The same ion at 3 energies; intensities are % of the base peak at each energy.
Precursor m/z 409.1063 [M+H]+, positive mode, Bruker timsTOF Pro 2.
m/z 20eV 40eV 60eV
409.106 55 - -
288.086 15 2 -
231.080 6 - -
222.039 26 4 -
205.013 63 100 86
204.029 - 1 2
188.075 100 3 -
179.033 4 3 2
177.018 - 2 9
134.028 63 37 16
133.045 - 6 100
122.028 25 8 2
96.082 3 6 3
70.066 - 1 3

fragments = 288.086 C16H15FNOS+; 222.039 C11H9FNOS+; 205.013 C11H6FOS+; 134.028 C4H8NO2S+; 122.028 C3H8NO2S+
formula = C19H21FN2O3S2
smiles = C1CN(CC(NC(=O)c2ccc(-c3ccccc3F)s2)C2CC2)S(=O)(=O)C1
name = N-[1-cyclopropyl-2-(1,1-dioxo-1lambda6,2-thiazolidin-2-yl)ethyl]-5-(2-fluorophenyl)thiophene-2-carboxamide
